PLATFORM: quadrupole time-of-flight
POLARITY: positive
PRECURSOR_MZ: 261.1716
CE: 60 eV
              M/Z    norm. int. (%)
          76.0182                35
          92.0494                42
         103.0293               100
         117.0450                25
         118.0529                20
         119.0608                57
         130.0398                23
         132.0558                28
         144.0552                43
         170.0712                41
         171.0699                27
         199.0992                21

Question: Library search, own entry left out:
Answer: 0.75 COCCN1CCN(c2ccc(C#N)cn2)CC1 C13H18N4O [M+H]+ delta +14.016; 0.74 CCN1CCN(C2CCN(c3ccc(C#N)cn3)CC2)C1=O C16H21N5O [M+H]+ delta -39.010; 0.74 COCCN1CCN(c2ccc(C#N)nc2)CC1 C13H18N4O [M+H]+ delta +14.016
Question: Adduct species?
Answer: [M+H]+
Question: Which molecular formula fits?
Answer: C14H20N4O
Question: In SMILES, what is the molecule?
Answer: CC(O)CN1CCN(c2ccc(C#N)nc2)C(C)C1
